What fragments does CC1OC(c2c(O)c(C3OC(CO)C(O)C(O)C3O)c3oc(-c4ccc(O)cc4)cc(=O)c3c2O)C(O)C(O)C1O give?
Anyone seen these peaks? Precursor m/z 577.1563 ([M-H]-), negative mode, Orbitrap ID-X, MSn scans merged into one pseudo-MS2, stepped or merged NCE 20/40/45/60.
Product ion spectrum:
medium [5-30%]: 93.0346 [C6H5O-], 117.0346, 135.0452, 161.0244, 282.0531 [C16H10O5-], 295.0609 [C17H11O5-], 296.0689 [C17H12O5-], 325.0715 [C18H13O6-], 383.0769 [C20H15O8-], 577.1588 | tall [>30%]: 297.0766 [C17H13O5-], 353.0664 [C19H13O7-]
